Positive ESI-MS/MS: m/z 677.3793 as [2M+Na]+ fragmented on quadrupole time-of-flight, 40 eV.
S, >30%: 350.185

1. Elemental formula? C19H25N3O2
